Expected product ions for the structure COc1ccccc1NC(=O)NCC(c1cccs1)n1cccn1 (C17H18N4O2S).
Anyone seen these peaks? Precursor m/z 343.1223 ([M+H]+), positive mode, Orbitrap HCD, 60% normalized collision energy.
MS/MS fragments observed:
30-100%: 99.0260 / 109.0520 / 124.0755 / 126.0370 / 152.0164
5-30%: 69.0444 / 92.0492 / 93.0570 / 97.0104 / 134.0058
0-5%: 65.0383 / 80.0492 / 94.0648 / 122.0599 / 124.0214 / 135.0314
